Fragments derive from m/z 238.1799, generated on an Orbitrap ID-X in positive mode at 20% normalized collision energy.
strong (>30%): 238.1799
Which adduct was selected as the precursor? [M+H]+. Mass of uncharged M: 237.1729. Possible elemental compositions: C14H23NO2 (-1.1 ppm), C9H24ClN5 (+2.5 ppm), C7H23N7S (-4.0 ppm). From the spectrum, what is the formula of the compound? C14H23NO2. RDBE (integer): 4.
